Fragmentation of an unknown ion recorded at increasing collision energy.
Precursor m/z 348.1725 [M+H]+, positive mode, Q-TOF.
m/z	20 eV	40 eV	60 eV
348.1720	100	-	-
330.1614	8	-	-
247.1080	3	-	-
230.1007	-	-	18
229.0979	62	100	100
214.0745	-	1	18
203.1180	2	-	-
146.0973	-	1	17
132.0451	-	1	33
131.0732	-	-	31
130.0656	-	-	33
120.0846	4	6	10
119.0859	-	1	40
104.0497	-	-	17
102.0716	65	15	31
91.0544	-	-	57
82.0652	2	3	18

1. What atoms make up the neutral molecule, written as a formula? C18H22FN3O3
2. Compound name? 3-[(2S,4S)-4-fluoro-2-(hydroxymethyl)pyrrolidine-1-carbonyl]-1-[3-(propan-2-yl)phenyl]-1H-pyrazol-4-ol
3. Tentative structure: CC(C)c1cccc(-n2cc(O)c(C(=O)N3CC(F)CC3CO)n2)c1
